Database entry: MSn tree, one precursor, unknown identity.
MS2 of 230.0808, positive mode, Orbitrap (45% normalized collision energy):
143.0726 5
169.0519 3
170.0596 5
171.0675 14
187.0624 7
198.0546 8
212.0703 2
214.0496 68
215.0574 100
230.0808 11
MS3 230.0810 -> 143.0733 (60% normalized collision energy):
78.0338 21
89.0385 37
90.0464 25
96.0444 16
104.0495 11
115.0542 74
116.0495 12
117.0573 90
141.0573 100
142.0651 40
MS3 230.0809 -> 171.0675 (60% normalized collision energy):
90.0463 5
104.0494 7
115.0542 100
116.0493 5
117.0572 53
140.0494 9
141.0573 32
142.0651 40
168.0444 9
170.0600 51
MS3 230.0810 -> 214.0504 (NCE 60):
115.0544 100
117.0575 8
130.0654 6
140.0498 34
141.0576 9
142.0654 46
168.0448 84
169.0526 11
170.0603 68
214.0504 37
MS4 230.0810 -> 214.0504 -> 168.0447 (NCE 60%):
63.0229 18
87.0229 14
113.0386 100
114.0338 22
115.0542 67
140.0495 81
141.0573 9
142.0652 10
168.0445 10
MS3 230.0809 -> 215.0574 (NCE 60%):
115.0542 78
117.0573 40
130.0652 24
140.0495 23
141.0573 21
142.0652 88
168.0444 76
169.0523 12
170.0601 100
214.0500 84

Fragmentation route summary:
C13H12NO3+ -(C3H3O3)-> C10H9N+
C13H12NO3+ -(C2H3O2)-> C11H9NO+
C13H12NO3+ -(CH4)-> C12H8NO3+ -(CH2O2)-> C11H6NO+
C13H12NO3+ -(CH3)-> C12H9NO3+
- Ion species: [M+H]+
- Give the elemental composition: C13H11NO3
- Give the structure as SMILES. COc1ccc(C(=O)O)cc1-c1ccccn1
